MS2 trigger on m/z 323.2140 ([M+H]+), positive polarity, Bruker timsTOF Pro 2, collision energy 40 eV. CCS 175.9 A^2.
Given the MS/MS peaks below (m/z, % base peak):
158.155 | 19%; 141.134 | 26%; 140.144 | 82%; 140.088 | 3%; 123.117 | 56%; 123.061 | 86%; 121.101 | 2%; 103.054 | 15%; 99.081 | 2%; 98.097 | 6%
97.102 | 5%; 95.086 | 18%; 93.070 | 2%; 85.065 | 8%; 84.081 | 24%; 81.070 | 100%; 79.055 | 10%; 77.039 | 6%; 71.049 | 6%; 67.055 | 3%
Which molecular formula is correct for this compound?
C18H27FN2O2
Identify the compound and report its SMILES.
CC(C)CC1(CO)CCCN1C(=O)NCCc1ccc(F)cc1
